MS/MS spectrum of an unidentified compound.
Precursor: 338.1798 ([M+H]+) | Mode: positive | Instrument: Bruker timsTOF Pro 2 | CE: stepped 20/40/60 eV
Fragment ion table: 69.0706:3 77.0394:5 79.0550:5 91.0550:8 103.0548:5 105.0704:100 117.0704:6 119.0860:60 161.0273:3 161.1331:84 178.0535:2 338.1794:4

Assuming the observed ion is [M+H]+, M is 338.1798 - 1.0073 = 337.1725 Da.
Formula: C18H27NO3S, +4.0 ppm, RDBE 6 (one of 26 candidates at 10 ppm).
Assigned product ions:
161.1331 C12H17+, loss of C6H11NO3S
105.0704 C8H9+, loss of C10H19NO3S
103.0548 C8H7+, loss of C10H21NO3S
91.0550 C7H7+, loss of C11H21NO3S; benzyl/tropylium
77.0394 C6H5+, loss of C12H23NO3S; phenyl
The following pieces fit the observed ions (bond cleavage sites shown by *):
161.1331 *C(c1cccc(C)c1)C(C)(C)C
105.0704 *C(*)c1cccc(C)c1
103.0548 *C(*)c1cccc(C)c1
91.0550 *c1cccc(C)c1
Everything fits Cc1cccc(C(NC(=O)C2CCS(=O)(=O)CC2)C(C)(C)C)c1, a C18H27NO3S molecule.
